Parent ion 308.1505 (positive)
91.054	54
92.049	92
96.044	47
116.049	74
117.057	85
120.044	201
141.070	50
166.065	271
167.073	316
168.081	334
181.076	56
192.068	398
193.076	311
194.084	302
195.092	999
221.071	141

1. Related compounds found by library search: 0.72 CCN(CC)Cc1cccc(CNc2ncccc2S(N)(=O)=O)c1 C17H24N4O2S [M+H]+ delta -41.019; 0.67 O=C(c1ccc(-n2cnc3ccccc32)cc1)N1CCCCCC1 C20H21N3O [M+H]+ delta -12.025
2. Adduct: [M+H]+
3. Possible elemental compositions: C17H17N5O (-0.3 ppm), C13H22FNO6 (+0.4 ppm), C12H17F4N5 (+4.0 ppm), C14H18FN5O2 (-4.0 ppm), C16H21NO5 (+4.1 ppm); 12 CHNOPSFCl formulas within 5 ppm
4. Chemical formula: C17H17N5O
5. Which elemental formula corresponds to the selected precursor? C17H18N5O+
6. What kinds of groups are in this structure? amide, benzene ring, pyridine
7. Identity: 1-PHENYL-N-(PROPAN-2-YL)-5-(PYRIDIN-3-YL)-1H-1,2,3-TRIAZOLE-4-CARBOXAMIDE
8. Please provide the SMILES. c1ccncc1-c1c(C(=O)NC(C)C)nnn1-c1ccccc1
9. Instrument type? Orbitrap ID-X
10. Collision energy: 60% (normalized)
